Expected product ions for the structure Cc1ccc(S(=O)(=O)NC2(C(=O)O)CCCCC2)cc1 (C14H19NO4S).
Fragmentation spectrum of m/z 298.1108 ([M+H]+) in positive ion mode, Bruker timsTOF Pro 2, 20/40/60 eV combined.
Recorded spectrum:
68.9794 17
93.0570 9 C6H7N+
97.0083 33
97.0109 64 C5H5S+
97.0141 32 C4H3NO2+
99.0113 8
125.0047 100 C6H5OS+
126.0130 18 C6H6OS+
165.0755 7
